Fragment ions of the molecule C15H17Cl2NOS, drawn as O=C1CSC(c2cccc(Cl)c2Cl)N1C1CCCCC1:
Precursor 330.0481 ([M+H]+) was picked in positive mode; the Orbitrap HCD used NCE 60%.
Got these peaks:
(188.9324,100) <C7H3Cl2S+>|(173.9869,20) <C7H6Cl2N+>|(55.0540,26) <C4H7+>
